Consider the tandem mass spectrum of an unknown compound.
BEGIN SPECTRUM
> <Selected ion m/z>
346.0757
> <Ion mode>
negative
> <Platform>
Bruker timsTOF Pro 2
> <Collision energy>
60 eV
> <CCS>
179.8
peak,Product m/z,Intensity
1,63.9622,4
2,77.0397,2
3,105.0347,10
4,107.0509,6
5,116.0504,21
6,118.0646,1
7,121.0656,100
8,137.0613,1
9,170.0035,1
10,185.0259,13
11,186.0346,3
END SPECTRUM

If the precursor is [M-H]-, then M = 346.0757 + 1.0073 = 347.0830 Da.
Considering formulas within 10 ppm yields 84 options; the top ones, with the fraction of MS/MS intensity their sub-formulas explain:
C17H17NO5S +0.7 ppm, 98%
C10H17N7O3S2 -1.3 ppm, 100%
C12H18ClN5O3S +3.1 ppm, 100%
C11H18N5O4PS +3.6 ppm, 100%
Tied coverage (C17H17NO5S / C10H17N7O3S2). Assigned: C17H17NO5S | +0.7 ppm | RDBE 10
Main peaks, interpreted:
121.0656 C8H9O-, loss of C9H7NO4S
116.0504 C8H6N-, loss of C9H10O5S
107.0509 C7H7O-, loss of C10H9NO4S
105.0347 C7H5O-, loss of C10H11NO4S
63.9622 O2S-, loss of C17H16NO3
Annotation: COCc1ccc(S(=O)(=O)N2c3ccccc3CC2C(=O)O)cc1, C17H17NO5S
